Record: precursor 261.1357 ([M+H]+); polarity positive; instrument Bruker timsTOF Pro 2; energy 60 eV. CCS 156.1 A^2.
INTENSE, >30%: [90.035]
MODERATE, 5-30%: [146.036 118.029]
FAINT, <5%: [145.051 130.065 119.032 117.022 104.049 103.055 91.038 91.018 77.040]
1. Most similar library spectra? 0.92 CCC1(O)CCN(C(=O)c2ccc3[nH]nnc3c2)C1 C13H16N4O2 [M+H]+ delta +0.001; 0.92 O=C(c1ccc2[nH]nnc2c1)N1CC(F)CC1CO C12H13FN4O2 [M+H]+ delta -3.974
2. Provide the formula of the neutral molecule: C13H16N4O2
3. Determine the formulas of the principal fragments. 146.036 C7H4N3O+, 90.035 C6H4N+
4. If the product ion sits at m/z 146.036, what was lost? C6H13NO
5. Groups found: amide, methoxy, benzene ring
6. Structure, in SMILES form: COCCN(C(=O)c1cccc2nn[nH]c12)C1CC1
7. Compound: N-cyclopropyl-N-(2-methoxyethyl)-1H-1,2,3-benzotriazole-7-carboxamide
